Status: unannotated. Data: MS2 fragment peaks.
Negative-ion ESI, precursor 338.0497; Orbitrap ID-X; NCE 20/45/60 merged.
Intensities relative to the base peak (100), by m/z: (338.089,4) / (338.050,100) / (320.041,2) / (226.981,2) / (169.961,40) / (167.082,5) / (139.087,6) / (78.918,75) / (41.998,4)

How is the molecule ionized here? [M-H]-. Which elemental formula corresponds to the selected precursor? C14H17BrN3O2-. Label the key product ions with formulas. 169.961 C6H5BrN-, 167.082 C8H11N2O2-, 139.087 C7H11N2O-, 78.918 Br-, 41.998 CNO-. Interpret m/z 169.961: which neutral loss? C8H12N2O2. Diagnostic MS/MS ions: 78.918 = bromide; 41.998 = cyanate. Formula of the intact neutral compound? C14H18BrN3O2. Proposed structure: NC(=O)C1CCN(CC(=O)Nc2ccc(Br)cc2)CC1.
